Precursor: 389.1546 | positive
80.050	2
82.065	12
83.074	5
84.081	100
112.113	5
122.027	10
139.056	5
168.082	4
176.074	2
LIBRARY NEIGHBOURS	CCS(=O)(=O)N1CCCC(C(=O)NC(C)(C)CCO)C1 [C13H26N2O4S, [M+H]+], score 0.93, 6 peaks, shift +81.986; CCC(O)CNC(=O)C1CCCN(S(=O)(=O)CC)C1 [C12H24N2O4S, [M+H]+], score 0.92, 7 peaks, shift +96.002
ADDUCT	[M+H]+
CANDIDATE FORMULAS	C17H25FN2O5S (+1.3 ppm), C13H16F4N10 (-5.7 ppm), C19H30Cl2N2S (-8.6 ppm), C20H27ClF2OS (+8.8 ppm); 127 CHNOPSFCl formulas within 10 ppm
FORMULA	C17H25FN2O5S
DIAGNOSTIC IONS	84.081 = tetrahydropyridinium (piperidine type)
GROUPS	carboxylic acid, tertiary amine, sulfonamide, benzene ring, piperidine, aryl fluoride
SMILES	CCS(=O)(=O)N1CCC(N(CCOc2ccccc2F)CC(=O)O)CC1
INSTRUMENT	Bruker timsTOF Pro 2
COLLISION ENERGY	60 eV
CCS	188.8
